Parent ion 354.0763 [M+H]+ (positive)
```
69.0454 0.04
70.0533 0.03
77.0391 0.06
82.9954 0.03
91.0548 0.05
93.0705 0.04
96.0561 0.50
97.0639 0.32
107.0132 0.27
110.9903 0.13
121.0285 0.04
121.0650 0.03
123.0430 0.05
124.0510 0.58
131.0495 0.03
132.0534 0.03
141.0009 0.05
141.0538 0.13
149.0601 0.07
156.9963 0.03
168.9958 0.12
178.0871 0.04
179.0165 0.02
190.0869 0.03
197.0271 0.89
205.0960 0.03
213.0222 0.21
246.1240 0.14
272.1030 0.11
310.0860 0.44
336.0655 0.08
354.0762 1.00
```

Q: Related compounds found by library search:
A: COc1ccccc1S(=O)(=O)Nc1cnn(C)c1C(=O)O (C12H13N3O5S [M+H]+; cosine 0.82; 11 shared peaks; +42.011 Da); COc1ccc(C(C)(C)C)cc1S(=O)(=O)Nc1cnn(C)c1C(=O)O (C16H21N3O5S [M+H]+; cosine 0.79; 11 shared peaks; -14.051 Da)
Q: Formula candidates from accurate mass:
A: C14H15N3O6S (+2.5 ppm), C10H14F3N7S2 (-4.0 ppm), C15H8FN7O3 (+5.0 ppm), C7H18ClF2N7OS2 (+5.5 ppm); 120 CHNOPSFCl formulas within 10 ppm
Q: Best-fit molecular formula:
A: C14H15N3O6S
Q: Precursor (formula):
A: C14H16N3O6S+
Q: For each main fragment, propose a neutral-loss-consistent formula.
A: 197.0271 C9H9O3S+, 124.0510 C5H6N3O+, 96.0561 C4H6N3+
Q: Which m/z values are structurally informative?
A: 77.0391 = phenyl
Q: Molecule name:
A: 4-(3,4-dihydro-2H-1,5-benzodioxepine-6-sulfonamido)-1-methyl-1H-pyrazole-5-carboxylic acid
Q: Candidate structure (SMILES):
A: Cn1ncc(NS(=O)(=O)c2cccc3c2OCCCO3)c1C(=O)O
Q: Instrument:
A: Bruker timsTOF Pro 2
Q: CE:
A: stepped 20/40/60 eV
Q: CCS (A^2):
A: 178.8
